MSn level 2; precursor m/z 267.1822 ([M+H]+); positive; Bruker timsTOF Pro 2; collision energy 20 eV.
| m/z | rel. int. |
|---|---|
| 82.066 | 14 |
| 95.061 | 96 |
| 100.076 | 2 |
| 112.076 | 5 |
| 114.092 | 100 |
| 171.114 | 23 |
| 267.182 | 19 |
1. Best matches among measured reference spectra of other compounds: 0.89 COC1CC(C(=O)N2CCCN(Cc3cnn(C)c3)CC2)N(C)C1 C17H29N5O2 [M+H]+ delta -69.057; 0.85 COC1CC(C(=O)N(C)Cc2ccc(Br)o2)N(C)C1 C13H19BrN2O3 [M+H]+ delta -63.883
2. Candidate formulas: C10H23FN4O3 (-1.9 ppm), C13H22N4O2 (+2.4 ppm), C11H27N2O3P (-3.8 ppm), C12H26O6 (+7.5 ppm); 6 CHNOPSFCl formulas within 10 ppm
3. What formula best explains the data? C13H22N4O2
4. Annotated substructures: amide, methoxy, tertiary amine, pyrrolidine, pyrazole
5. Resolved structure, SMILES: N1(C)CC(OC)CC1C(=O)N(C)Cc1cnn(C)c1
